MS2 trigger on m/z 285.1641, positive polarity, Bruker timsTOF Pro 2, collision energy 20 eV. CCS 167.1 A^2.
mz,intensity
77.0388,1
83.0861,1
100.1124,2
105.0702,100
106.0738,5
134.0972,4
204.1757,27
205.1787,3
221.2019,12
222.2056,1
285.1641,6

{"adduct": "[M+H]+", "neutral_mass": "284.1558", "precursor_ion": "C14H25N2O2S+", "formula": "C14H24N2O2S", "groups": "primary amine, sulfonamide, benzene ring", "smiles": "Cc1ccccc1CS(=O)(=O)NC(CN)CC(C)C"}
